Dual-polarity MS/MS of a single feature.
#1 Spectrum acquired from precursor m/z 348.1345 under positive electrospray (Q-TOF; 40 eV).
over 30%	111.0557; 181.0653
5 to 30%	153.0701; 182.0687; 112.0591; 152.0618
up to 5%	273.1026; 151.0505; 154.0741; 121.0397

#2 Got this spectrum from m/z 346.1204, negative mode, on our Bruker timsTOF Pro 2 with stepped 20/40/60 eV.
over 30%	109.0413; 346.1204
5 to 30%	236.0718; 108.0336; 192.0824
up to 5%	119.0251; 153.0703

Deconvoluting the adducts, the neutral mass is 347.1272 from 348.1345 as [M+H]+; 347.1277 from 346.1204 as [M-H]-.
1. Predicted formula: C20H17N3O3
2. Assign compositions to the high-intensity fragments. from the [M-H]- precursor, 236.0718 C15H10NO2-, 192.0824 C14H10N-, 119.0251 C6H3N2O-, 109.0413 C5H5N2O-, 108.0336 C5H4N2O-
3. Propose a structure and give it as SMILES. O=C(CNC(=O)c1ccc(-c2ccccc2)cc1)Nc1cnccc1O
